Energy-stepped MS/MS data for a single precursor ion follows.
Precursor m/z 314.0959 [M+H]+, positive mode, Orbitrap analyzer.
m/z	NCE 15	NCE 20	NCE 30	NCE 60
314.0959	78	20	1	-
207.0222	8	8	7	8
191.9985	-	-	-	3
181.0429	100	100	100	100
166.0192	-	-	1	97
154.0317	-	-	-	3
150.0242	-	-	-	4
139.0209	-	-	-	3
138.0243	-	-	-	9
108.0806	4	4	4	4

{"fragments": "181.0429 C8H9N2OS+; 166.0192 C7H6N2OS+", "formula": "C16H15N3O2S", "smiles": "c1cc2nc(NC(=O)Nc3cccc(C)c3)sc2cc1OC"}
